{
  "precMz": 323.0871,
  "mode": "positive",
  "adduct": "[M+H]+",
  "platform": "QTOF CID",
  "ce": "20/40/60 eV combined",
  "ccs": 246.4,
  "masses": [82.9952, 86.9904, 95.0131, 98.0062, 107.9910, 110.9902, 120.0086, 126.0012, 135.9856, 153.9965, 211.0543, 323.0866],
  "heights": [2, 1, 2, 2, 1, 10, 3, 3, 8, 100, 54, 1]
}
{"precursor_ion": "C15H16FN2O3S+", "formula": "C15H15FN2O3S", "smiles": "CC(CNC(=O)c1cc(C(N)=O)cs1)Oc1ccc(F)cc1"}
